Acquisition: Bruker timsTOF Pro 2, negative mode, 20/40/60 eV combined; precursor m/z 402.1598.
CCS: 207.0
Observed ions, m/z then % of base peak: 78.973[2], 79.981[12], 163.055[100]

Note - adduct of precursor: [M-H]-
So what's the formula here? C19H25N5O3S
Any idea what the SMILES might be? Cc1c(C2CC2)nn(-c2ccccc2)c1NC(=O)N1CCC(S(N)(=O)=O)CC1
What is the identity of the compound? N-(3-cyclopropyl-4-methyl-1-phenyl-1H-pyrazol-5-yl)-4-sulfamoylpiperidine-1-carboxamide
